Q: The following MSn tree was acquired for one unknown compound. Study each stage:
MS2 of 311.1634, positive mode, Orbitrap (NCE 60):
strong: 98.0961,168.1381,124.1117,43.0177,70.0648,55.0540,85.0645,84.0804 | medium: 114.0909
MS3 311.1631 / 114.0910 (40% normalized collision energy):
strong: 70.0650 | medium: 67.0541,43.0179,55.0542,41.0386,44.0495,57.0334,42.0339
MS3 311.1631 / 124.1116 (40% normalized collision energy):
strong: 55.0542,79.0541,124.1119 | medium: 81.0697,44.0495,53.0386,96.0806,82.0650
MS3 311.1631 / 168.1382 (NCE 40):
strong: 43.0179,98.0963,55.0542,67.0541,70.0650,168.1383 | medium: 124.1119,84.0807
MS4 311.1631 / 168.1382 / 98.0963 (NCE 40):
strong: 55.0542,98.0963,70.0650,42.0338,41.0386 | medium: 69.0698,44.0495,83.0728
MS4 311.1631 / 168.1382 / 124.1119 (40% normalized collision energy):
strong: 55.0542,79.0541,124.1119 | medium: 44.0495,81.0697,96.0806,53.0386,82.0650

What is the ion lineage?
C15H24ClN4O+, minus C9H12ClN3 gives C6H12NO+
C15H24ClN4O+, minus C7H10ClN3O gives C8H14N+
C15H24ClN4O+, minus C5H6ClN3 gives C10H18NO+, minus C4H6O gives C6H12N+
C15H24ClN4O+, minus C5H6ClN3 gives C10H18NO+, minus C2H4O gives C8H14N+
adduct: [M+H]+
formula: C15H23ClN4O
smiles: CN(c1ncc(Cl)cn1)C1CCN(CC2CCCO2)CC1
